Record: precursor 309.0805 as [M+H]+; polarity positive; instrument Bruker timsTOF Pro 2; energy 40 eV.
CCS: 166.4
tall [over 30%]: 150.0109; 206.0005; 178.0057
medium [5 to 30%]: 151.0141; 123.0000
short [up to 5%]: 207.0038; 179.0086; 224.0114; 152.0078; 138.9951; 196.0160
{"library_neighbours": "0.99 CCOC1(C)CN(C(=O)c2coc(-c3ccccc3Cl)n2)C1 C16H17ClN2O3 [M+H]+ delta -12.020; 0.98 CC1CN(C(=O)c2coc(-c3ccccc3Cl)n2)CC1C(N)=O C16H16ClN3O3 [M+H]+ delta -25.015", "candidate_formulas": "C15H14ClFN2O2 (+1.4 ppm), C8H16F3N2O5P (-5.4 ppm), C8H19ClFN2O5P (+9.1 ppm), C8H13FN6O4S (+9.5 ppm); 66 CHNOPSFCl formulas within 10 ppm", "formula": "C15H14ClFN2O2", "fragments": "206.0005 C10H5ClNO2+, 178.0057 C9H5ClNO+, 150.0109 C8H5ClN+", "groups": "amide, benzene ring, piperidine, aryl chloride", "smiles": "O=C(c1coc(-c2ccccc2Cl)n1)N1CCCC(F)C1", "name": "1-[2-(2-chlorophenyl)-1,3-oxazole-4-carbonyl]-3-fluoropiperidine"}
